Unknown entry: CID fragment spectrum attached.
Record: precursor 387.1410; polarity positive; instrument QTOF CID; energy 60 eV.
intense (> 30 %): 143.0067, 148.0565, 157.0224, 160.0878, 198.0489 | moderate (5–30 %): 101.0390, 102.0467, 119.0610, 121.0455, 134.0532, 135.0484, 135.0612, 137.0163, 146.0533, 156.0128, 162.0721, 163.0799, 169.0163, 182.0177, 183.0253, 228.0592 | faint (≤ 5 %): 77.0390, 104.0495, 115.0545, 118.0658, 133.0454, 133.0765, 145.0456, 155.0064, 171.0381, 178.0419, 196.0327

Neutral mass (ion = [M+H]+): 387.1410 - 1.0073 = 386.1337 Da.
10 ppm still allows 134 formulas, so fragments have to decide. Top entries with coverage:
C16H24FN4O2PS -1.1 ppm, 96%
C17H24ClFN4OS -1.6 ppm, 95%
C20H20ClFN4O +7.1 ppm, 97%
Parsimony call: C20H20ClFN4O (+7.1 ppm, RDBE 12) beats C16H24FN4O2PS, which covers the fragments equally but needs more heteroatom kinds.
How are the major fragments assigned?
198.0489 C10H10ClFN+, loss of C10H11N3O
163.0799 C10H10FN+, loss of C10H11ClN3O
157.0224 C8H7ClF+, loss of C12H14N4O
148.0565 C9H7FN+, loss of C11H14ClN3O
146.0533 C10H7F+, loss of C10H14ClN4O
143.0067 C7H5ClF+, loss of C13H16N4O
135.0484 C8H6FN+, loss of C12H15ClN3O
121.0455 C8H6F+, loss of C12H15ClN4O
101.0390 C8H5+, loss of C12H16ClFN4O
Substructures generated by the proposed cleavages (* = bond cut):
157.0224 *CC(*)c1ccc(F)c(Cl)c1
143.0067 *C(*)c1ccc(F)c(Cl)c1
The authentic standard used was 2-(3-chloro-4-fluorophenyl)-4-[(4-methyl-5-phenyl-4H-1,2,4-triazol-3-yl)methyl]morpholine, C20H20ClFN4O, SMILES Cn1c(CN2CCOC(c3ccc(F)c(Cl)c3)C2)nnc1-c1ccccc1.
